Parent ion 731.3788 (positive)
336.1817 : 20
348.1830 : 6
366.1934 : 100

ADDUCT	[2M+H]+
FORMULA	C20H23N5O2
PRECURSOR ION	C40H47N10O4+
FRAGMENTS	366.1934 C20H24N5O2+; 348.1830 C20H22N5O+; 336.1817 C19H22N5O+
RDBE	12
SMILES	Cn1cnc2c1CCN(C(=O)Cc1ccc3cn[nH]c3c1)C21CCOCC1
INSTRUMENT	Bruker timsTOF Pro 2
COLLISION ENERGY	40 eV
CCS	261.8
